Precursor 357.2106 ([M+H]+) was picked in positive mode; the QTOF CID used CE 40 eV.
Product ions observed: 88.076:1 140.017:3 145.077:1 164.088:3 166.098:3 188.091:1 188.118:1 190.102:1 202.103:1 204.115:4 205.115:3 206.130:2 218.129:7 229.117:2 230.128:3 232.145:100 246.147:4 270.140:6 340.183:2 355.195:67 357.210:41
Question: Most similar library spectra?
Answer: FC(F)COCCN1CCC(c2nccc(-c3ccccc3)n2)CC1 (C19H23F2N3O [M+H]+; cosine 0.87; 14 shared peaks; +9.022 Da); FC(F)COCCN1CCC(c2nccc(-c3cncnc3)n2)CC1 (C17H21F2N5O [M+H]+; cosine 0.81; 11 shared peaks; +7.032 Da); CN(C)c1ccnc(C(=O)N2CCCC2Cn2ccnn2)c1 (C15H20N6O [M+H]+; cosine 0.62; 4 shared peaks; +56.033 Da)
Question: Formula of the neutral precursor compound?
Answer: C17H26F2N4O2
Question: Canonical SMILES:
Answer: FC(F)COCCN1CCC(c2nccc(N3CCOCC3)n2)CC1
